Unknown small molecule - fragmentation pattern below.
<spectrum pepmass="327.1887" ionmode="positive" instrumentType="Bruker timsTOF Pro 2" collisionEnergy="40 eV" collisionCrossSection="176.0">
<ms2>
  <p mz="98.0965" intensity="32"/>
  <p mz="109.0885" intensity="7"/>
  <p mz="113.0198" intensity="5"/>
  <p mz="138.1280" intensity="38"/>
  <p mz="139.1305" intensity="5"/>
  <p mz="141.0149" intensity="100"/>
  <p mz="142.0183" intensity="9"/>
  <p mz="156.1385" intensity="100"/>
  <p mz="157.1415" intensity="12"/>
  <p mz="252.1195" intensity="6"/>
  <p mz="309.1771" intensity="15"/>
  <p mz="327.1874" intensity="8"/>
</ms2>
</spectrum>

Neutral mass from [M+H]+: 327.1887 - 1.0073 = 326.1814 Da.
The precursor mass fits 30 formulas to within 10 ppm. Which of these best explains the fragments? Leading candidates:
C12H22N8O3 -0.2 ppm, 60%
C12H30N4O2S2 +1.2 ppm, 79%
C17H24F2N2O2 +2.6 ppm, 92%
Top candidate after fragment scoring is C17H24F2N2O2 at +2.6 ppm with RDBE 6.
Can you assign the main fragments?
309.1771 C17H23F2N2O+, loss of water (H2O)
252.1195 C14H16F2NO+, loss of C3H9NO
156.1385 C9H18NO+, loss of C8H7F2NO
141.0149 C7H3F2O+, loss of C10H22N2O
138.1280 C9H16N+, loss of C8H9F2NO2
113.0198 C6H3F2+, loss of C11H22N2O2
109.0885 C7H11N+, loss of C10H14F2NO2
98.0965 C6H12N+, loss of C11H13F2NO2
Interpreted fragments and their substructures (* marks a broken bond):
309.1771 *C(C)CN1CCC(CN(C)C(=O)c2cc(F)cc(F)c2)CC1
252.1195 *CCC(CC*)CN(C)C(=O)c1cc(F)cc(F)c1
156.1385 *CC1CCN(CC(C)O)CC1
141.0149 *C(=O)c1cc(F)cc(F)c1
Note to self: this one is CC(O)CN1CCC(CN(C)C(=O)c2cc(F)cc(F)c2)CC1, C17H24F2N2O2.
